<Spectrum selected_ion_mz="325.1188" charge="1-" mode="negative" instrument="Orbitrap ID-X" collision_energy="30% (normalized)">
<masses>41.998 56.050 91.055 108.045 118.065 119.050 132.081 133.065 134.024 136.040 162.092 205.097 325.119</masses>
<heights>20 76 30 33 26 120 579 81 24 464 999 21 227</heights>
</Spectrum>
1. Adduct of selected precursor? [M-H]-
2. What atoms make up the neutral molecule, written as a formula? C18H18N2O4
3. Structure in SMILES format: O=C(Nc1ccc2c(c1)OCO2)N1CCOC(c2ccccc2)C1
